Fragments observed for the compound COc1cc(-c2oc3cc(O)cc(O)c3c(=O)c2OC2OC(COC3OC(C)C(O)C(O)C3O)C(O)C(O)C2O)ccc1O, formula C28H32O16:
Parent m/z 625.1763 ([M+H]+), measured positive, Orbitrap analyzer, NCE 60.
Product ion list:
317.0655:100[C16H13O7+] 302.0420:38[C15H10O7+] 285.0394:11[C15H9O6+] 274.0472:7[C14H10O6+] 153.0177:6[C7H5O4+] 85.0279:22[C4H5O2+] 71.0486:19[C4H7O+] 57.0331:5[C3H5O+]
